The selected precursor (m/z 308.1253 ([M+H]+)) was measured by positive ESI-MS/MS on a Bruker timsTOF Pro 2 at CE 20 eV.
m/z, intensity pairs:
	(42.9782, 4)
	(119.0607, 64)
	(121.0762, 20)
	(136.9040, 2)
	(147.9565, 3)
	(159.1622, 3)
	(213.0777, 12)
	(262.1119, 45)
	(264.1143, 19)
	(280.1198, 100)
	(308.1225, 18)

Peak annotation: 121.0762 C7H9N2+; 119.0607 C7H7N2+. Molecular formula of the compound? C15H13N7O. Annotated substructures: amide, benzene ring, pyrimidine. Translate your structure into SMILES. O=C(Nc1cccc(-c2nnn[nH]2)c1)c1ccnc(C2CC2)n1. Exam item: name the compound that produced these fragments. 2-cyclopropyl-N-[3-(1H-1,2,3,4-tetrazol-5-yl)phenyl]pyrimidine-4-carboxamide.
